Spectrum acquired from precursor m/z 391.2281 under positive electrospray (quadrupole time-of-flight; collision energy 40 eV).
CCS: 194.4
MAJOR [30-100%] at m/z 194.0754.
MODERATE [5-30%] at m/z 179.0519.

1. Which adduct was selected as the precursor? [M+H]+
2. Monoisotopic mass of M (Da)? 390.2202
3. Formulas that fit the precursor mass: C14H33F2N4O4P (+0.2 ppm), C19H30N6OS (+1.6 ppm), C11H26F4N10O (-4.9 ppm), C21H39ClS2 (+6.8 ppm); 56 CHNOPSFCl formulas within 10 ppm
4. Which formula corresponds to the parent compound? C19H30N6OS
5. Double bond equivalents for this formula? 8
6. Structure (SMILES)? Cc1nn2c(CN3CCN(C4CCNC(=O)CC4)CC3)c(C(C)C)nc2s1
7. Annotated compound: 5-(4-{[2-methyl-6-(propan-2-yl)imidazo[2,1-b][1,3,4]thiadiazol-5-yl]methyl}piperazin-1-yl)azepan-2-one
